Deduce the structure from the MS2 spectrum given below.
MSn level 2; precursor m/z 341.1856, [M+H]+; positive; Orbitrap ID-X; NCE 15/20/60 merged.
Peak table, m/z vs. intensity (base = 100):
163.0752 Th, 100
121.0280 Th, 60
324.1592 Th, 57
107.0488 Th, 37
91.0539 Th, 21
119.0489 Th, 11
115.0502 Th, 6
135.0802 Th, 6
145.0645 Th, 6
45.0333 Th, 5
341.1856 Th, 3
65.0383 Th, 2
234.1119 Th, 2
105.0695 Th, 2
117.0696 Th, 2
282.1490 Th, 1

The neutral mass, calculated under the [M+H]+ assumption, is 341.1856 - 1.0073 = 340.1783 Da.
20 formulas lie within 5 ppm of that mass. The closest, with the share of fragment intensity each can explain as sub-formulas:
C20H24N2O3 -1.1 ppm, 100%
C14H25N6O2P +1.9 ppm, 82%
C13H21FN8O2 +3.4 ppm, 82%
C17H25FN2O4 -4.4 ppm, 100%
Tie-break: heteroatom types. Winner C20H24N2O3 (-1.1 ppm, RDBE 10); runner-up C17H25FN2O4 needs more element kinds.
Annotated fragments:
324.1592 C20H22NO3+, loss of ammonia (H3N)
163.0752 C10H11O2+, loss of C10H14N2O
121.0280 C7H5O2+, loss of C13H20N2O
107.0488 C7H7O+, loss of C13H18N2O2
91.0539 C7H7+, loss of C13H18N2O3; benzyl/tropylium
Annotated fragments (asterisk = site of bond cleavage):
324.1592 *C(=O)CCN(Cc1ccccc1)C(=O)c1ccccc1OCCC
163.0752 *C(=O)c1ccccc1OCCC
121.0280 *Oc1ccccc1C(*)=O
107.0488 *COc1ccccc1*
Identity: N-(3-amino-3-oxopropyl)-N-benzyl-2-propoxybenzamide, C20H24N2O3, structure CCCOc1ccccc1C(=O)N(CCC(N)=O)Cc1ccccc1.
